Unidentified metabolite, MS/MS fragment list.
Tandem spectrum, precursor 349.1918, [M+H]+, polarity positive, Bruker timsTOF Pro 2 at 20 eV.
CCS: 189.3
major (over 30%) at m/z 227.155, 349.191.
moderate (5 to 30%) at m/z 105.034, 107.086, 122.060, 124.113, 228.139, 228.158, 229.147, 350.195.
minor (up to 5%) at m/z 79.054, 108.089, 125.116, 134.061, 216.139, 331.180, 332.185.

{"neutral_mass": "348.1838", "precursor_ion": "C22H25N2O2+", "fragments": "228.139 C15H18NO+, 227.155 C15H19N2+, 124.113 C8H14N+", "diagnostic_ions": "105.034 = benzoyl", "formula": "C22H24N2O2", "smiles": "c1cccc(C(=O)NCC2CC3(CCC3)CN2C(=O)c2ccccc2)c1"}
